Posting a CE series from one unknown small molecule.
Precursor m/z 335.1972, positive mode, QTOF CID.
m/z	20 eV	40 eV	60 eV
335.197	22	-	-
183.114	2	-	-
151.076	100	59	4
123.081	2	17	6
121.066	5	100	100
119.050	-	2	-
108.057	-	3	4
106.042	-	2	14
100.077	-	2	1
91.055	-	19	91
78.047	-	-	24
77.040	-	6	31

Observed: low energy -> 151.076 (C9H11O2+) base peak; high energy -> 121.066 (C8H9O+) base peak.
ADDUCT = [M+H]+
FRAGMENTS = 151.076 C9H11O2+, 123.081 C8H11O+, 121.066 C8H9O+, 106.042 C7H6O+, 91.055 C7H7+, 78.047 C6H6+, 77.040 C6H5+
FORMULA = C18H26N2O4
SMILES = COc1ccc(OC)c(CN(C(=O)C2CN(C)CCO2)C2CC2)c1
